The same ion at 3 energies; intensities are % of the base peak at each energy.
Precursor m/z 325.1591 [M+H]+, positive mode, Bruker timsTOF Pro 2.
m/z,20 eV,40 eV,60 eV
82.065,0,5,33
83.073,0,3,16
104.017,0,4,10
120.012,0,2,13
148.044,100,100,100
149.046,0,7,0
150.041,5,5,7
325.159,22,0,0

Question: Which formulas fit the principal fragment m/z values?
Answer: 148.044 C5H10NO2S+, 120.012 C3H6NO2S+, 83.073 C5H9N+, 82.065 C5H8N+
Question: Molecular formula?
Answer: C16H24N2O3S
Question: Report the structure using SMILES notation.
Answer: CCc1cccc(CC)c1NC(=O)CN1CCS(=O)(=O)CC1
